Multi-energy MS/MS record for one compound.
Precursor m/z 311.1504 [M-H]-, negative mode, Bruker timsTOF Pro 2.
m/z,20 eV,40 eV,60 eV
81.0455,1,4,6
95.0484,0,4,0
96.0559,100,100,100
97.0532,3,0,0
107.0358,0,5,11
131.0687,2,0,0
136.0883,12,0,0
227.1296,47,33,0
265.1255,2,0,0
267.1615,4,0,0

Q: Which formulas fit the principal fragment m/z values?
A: 227.1296 C13H15N4-, 136.0883 C7H10N3-, 107.0358 C4H3N4-, 96.0559 C4H6N3-
Q: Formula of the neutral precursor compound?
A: C17H20N4O2
Q: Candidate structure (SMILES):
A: Cc1nnc(CN2Cc3ccccc3C(C(=O)O)C2)n1C1CC1
